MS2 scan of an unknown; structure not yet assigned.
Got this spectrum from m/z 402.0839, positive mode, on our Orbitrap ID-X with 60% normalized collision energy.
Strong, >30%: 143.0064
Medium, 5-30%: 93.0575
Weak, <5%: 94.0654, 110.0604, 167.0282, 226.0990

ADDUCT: [M+H]+
FORMULA: C20H17ClFN3OS
SMILES: O=c1nc(SCc2c(F)cccc2Cl)c2c(n1Cc1ccccn1)CCC2
